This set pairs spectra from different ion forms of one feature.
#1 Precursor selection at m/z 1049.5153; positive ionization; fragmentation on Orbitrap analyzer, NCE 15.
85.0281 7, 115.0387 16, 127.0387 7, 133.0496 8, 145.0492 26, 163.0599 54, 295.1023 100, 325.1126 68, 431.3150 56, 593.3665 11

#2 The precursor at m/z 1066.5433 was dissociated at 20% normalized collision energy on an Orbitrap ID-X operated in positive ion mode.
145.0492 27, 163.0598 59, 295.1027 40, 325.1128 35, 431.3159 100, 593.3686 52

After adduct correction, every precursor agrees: 1048.5080 from 1049.5153 as [M+H]+; 1048.5095 from 1066.5433 as [M+NH4]+.
Candidate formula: C50H80O23. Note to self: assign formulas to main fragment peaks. from the [M+H]+ precursor, 431.3150 C27H43O4+; 325.1126 C12H21O10+; 163.0599 C6H11O5+; 145.0492 C6H9O4+; 115.0387 C5H7O3+. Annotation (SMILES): CC1CCC2(OC1)OC1CC3C4CCC5CC(OC6OC(CO)C(OC7OC(CO)C(O)C(OC8OCC(O)C(O)C8O)C7OC7OC(CO)C(O)C(O)C7O)C(O)C6O)CCC5(C)C4CC(=O)C3(C)C1C2C.
